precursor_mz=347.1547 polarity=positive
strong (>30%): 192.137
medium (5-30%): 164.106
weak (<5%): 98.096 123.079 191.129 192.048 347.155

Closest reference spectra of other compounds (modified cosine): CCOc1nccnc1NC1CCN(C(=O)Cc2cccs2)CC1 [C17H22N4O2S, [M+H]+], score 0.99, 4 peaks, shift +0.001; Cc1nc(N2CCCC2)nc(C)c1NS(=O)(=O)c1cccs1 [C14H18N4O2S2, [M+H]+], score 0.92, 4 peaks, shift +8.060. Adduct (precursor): [M+H]+. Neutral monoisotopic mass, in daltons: 346.1463. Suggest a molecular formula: C17H22N4O2S. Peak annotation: 191.129 C10H15N4+; 164.106 C8H12N4+; 123.079 C6H9N3+. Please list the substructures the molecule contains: sulfonamide, benzene ring, pyrrolidine, pyrimidine. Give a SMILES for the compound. Cc1ccc(S(=O)(=O)Nc2c(C)nc(N3CCCC3)nc2C)cc1. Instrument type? Orbitrap ID-X. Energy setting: NCE 45%.
